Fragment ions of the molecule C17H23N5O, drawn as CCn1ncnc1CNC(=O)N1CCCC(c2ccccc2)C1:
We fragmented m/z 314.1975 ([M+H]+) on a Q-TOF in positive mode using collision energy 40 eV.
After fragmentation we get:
Large (> 30 %): m/z 110.072 153.078
Medium (5–30 %): m/z 82.041 91.055 117.071 125.046 145.102 162.129 170.097 188.107
Small (≤ 5 %): m/z 70.066 143.086 160.112
